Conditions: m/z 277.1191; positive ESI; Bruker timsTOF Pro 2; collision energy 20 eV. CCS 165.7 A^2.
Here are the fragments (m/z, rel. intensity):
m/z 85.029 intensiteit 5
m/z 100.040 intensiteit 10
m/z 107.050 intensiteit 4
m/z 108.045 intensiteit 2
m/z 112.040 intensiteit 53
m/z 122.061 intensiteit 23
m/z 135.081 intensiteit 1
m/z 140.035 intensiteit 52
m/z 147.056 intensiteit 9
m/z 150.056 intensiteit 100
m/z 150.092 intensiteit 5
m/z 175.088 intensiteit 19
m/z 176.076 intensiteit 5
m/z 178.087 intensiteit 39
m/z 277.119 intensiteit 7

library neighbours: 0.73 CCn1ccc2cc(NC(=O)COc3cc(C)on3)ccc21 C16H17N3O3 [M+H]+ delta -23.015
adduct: [M+H]+
neutral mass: 276.1110
formula: C14H16N2O4
fragments: 150.056 C8H8NO2+; 140.035 C6H6NO3+; 112.040 C5H6NO2+
smiles: o1nc(OCC(=O)Nc2ccc(OCC)cc2)cc1C
